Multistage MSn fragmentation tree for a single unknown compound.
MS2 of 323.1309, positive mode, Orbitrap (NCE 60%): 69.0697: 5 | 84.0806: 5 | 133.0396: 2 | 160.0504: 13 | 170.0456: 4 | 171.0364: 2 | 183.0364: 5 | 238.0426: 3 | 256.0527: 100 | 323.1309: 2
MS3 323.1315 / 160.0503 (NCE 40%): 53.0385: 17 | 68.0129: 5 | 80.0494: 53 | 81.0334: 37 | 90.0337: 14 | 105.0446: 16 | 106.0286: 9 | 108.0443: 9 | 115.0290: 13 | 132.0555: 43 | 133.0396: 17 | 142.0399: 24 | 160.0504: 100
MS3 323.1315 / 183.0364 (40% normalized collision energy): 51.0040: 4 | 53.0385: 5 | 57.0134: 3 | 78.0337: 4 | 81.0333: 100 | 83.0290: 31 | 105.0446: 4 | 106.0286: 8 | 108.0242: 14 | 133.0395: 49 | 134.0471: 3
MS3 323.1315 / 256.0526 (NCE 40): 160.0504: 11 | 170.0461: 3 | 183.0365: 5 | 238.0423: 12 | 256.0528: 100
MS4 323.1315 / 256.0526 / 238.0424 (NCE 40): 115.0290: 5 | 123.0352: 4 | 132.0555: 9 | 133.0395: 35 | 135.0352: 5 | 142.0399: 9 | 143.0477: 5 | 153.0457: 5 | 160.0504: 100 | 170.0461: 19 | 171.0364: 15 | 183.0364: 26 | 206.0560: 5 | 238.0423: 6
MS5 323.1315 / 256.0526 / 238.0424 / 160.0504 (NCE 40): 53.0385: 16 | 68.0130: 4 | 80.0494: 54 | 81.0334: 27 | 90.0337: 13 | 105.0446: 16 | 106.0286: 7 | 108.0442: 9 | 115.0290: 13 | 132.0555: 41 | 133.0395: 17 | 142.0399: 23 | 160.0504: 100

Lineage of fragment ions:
C15H17F2N4O2+, minus C7H11F2NO gives C8H6N3O+
C15H17F2N4O2+, minus C2H10FN gives C13H7FN3O2+, minus H2O gives C13H5FN3O+
Question: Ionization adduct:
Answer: [M+H]+
Question: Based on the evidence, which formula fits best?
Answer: C15H16F2N4O2
Question: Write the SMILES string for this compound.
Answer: C(=O)(c1ncn(-c2ccc(OC(F)F)cc2)n1)N1CCCCC1
